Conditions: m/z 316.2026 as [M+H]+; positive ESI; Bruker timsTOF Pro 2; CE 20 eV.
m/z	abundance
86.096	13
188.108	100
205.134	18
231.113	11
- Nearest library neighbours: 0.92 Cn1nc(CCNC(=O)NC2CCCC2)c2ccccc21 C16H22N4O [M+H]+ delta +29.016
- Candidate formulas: C15H26FN3O3 (-1.6 ppm), C18H25N3O2 (+2.1 ppm), C8H23F2N9O2 (+3.3 ppm), C17H30ClNO2 (-3.8 ppm); 18 CHNOPSFCl formulas within 10 ppm
- Empirical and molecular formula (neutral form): C18H25N3O2
- Major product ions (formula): 231.113 C13H15N2O2+; 205.134 C12H17N2O+; 188.108 C12H14NO+; 86.096 C5H12N+
- Which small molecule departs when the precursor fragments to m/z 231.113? C5H11N
- Connectivity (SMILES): C(C(NC(=O)NCC1CCC1)c1ccccc1)N1CCCC1=O
